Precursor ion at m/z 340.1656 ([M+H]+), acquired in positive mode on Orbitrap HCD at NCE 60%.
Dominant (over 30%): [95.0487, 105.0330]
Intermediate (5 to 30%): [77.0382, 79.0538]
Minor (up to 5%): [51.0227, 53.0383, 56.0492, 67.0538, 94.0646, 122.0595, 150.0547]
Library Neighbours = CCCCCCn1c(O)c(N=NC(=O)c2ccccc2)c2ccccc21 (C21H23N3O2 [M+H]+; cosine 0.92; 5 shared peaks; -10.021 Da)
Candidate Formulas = C19H21N3O3 (+0.1 ppm), C17H23F2N3S (+0.7 ppm), C14H30ClN3S2 (+4.0 ppm); 22 CHNOPSFCl formulas within 5 ppm
Formula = C19H21N3O3
Fragments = 122.0595 C7H8NO+; 105.0330 C7H5O+; 94.0646 C6H8N+; 79.0538 C6H7+; 77.0382 C6H5+; 53.0383 C4H5+
Diagnostic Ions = 105.0330 = benzoyl; 77.0382 = phenyl
Groups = amide; benzene ring; pyridine; piperazine
Name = 4-(4-benzoylpiperazine-1-carbonyl)-6-ethyl-1,2-dihydropyridin-2-one
Smiles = CCc1cc(C(=O)N2CCN(C(=O)c3ccccc3)CC2)cc(=O)[nH]1
